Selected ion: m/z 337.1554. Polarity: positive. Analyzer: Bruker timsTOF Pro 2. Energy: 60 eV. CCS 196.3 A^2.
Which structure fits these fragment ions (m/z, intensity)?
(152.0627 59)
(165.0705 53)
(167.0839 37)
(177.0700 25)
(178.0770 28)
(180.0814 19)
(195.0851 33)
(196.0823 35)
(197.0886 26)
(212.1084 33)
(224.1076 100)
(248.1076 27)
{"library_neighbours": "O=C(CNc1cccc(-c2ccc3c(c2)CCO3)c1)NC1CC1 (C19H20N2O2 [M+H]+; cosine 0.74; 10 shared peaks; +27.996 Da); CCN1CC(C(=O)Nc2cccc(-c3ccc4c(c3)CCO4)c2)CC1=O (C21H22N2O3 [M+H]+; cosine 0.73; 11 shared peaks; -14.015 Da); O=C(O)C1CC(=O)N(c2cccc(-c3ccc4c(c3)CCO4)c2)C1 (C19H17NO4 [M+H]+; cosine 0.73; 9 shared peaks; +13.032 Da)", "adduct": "[M+H]+", "neutral_mass": "336.1474", "formula": "C20H20N2O3", "fragments": "248.1076 C17H14NO+, 224.1076 C15H14NO+, 212.1084 C14H14NO+, 180.0814 C13H10N+, 178.0770 C14H10+, 177.0700 C14H9+, 165.0705 C13H9+, 152.0627 C12H8+", "name": "1-acetyl-N-[3-(2,3-dihydro-1-benzofuran-5-yl)phenyl]azetidine-3-carboxamide", "smiles": "CC(=O)N1CC(C(=O)Nc2cccc(-c3ccc4c(c3)CCO4)c2)C1"}
